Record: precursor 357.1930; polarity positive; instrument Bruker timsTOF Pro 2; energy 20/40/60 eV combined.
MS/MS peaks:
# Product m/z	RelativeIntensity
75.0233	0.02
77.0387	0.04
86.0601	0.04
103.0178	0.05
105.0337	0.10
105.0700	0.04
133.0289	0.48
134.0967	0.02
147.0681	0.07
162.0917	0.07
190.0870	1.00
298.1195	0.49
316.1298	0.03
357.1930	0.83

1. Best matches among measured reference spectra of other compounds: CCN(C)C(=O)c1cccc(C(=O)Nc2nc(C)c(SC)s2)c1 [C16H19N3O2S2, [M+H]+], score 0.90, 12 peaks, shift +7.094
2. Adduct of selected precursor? [M+H]+
3. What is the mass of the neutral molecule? 356.1848
4. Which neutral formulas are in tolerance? C16H31ClF2N2S (-2.1 ppm), C19H24N4O3 (+2.5 ppm), C14H25ClN8O (+4.9 ppm), C17H34Cl2O3 (-7.8 ppm); 48 CHNOPSFCl formulas within 10 ppm
5. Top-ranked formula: C19H24N4O3
6. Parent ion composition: C19H25N4O3+
7. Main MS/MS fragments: 298.1195 C16H16N3O3+, 190.0870 C11H12NO2+, 162.0917 C10H12NO+, 133.0289 C8H5O2+, 105.0337 C7H5O+, 103.0178 C7H3O+, 86.0601 C4H8NO+, 77.0387 C6H5+
8. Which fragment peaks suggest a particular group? 105.0337 = benzoyl, 77.0387 = phenyl
9. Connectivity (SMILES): c1cc(C(=O)N(C)CC)cc(C(=O)N2CCC(c3nc(C)no3)CC2)c1
